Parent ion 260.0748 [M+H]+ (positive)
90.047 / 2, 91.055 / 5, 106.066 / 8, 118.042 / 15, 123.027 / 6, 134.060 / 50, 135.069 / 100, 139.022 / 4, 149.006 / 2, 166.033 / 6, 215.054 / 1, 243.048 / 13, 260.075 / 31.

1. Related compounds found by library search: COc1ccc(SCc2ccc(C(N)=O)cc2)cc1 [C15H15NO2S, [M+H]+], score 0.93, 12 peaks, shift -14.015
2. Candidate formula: C14H13NO2S
3. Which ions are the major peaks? 135.069 C8H9NO+, 134.060 C8H8NO+, 118.042 C8H6O+
4. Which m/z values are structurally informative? 91.055 = benzyl/tropylium
5. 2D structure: NC(=O)c1ccc(CSc2ccc(O)cc2)cc1
6. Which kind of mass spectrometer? Bruker timsTOF Pro 2
7. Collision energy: 20 eV
8. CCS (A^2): 164.4
